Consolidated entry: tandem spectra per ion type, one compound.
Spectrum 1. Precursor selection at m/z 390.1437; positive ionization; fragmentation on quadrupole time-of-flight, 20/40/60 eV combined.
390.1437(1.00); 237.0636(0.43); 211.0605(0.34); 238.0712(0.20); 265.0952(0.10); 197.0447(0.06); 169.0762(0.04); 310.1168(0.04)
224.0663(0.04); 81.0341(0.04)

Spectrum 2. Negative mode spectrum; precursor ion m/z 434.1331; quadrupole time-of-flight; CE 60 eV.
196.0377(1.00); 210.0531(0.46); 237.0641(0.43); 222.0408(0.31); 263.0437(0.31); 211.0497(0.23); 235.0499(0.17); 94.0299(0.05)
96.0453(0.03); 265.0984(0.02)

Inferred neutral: 389.1364 from 390.1437 as [M+H]+, 389.1349 from 434.1331 as [M+HCOO]-
{"formula": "C20H18F3N3O2", "fragments": "from the [M+H]+ precursor, 265.0952 C14H12F3N2+, 238.0712 C12H9F3N2+, 237.0636 C12H8F3N2+, 197.0447 C10H6F3N+, 169.0762 C11H9N2+", "smiles": "O=C(NCc1ccco1)C1CCCN1c1ccnc2cc(C(F)(F)F)ccc12"}
